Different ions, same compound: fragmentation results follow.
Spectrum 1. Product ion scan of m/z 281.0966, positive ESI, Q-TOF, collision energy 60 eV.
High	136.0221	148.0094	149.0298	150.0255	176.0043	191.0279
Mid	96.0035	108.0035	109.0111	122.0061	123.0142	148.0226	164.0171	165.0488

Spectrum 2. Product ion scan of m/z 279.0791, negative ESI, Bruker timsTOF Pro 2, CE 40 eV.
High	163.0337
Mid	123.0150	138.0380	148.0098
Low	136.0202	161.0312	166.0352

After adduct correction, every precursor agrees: 280.0893 from 281.0966 as [M+H]+; 280.0864 from 279.0791 as [M-H]-.
FORMULA: C13H16N2O3S
FRAGMENTS: from the [M-H]- precursor, 163.0337 C8H7N2S-; 148.0098 C7H4N2S-
SMILES: Cn1c(=NC(=O)C(O)C(C)(C)O)sc2ccccc21
